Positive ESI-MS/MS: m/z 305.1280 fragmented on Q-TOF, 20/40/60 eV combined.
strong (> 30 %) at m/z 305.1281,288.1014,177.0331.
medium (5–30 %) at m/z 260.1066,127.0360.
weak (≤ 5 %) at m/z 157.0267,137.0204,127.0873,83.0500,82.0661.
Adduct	[M+H]+
Formula	C14H16F4N2O
Smiles	CC1CN(Cc2cc(C(F)(F)F)ccc2F)CC1C(N)=O
